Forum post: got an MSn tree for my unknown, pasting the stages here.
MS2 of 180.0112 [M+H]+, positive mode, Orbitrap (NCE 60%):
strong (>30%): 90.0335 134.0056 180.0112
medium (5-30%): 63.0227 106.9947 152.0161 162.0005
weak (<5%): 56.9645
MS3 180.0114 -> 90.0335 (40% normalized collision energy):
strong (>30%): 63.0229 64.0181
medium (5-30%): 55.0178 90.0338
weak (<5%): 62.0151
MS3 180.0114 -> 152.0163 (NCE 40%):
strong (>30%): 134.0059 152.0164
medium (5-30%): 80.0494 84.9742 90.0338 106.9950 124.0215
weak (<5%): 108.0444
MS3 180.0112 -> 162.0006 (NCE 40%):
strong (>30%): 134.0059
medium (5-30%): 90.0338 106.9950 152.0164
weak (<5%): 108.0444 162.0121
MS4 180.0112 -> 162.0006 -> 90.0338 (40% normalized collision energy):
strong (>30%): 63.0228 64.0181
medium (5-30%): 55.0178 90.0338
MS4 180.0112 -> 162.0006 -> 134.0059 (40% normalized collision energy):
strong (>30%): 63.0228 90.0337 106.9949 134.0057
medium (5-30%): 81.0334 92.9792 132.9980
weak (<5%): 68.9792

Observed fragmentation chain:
C8H6NO2S+ -(CO)-> C7H6NOS+
C8H6NO2S+ -(H2O)-> C8H4NOS+ -(CO)-> C7H4NS+
{"formula": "C8H5NO2S", "smiles": "O=C(O)c1csc2cccnc12"}
